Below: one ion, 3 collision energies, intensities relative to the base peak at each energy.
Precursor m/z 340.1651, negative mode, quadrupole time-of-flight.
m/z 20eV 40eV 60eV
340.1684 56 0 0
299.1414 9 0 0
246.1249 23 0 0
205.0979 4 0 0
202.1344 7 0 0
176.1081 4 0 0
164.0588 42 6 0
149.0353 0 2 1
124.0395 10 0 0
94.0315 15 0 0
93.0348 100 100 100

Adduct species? [M-H]-. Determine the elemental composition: C19H23N3O3. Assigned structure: Cc1noc(C2CC2)c1NC(=O)N1CCC(Oc2ccccc2)CC1. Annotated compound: N-(5-cyclopropyl-3-methyl-1,2-oxazol-4-yl)-4-phenoxypiperidine-1-carboxamide.
